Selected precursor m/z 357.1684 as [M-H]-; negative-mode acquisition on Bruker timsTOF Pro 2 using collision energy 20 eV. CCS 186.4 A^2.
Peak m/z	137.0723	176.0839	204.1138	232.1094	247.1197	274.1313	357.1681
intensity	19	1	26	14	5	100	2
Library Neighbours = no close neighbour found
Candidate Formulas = C17H22N6O3 (+0.9 ppm), C11H28Cl2N8O (-1.8 ppm), C15H19FN10 (-6.0 ppm), C11H27ClN6O5 (+7.1 ppm); 65 CHNOPSFCl formulas within 10 ppm
Formula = C17H22N6O3
Smiles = CCc1cc(O)nc(CN2CCCC2c2nc(C(=O)NC3CC3)no2)n1
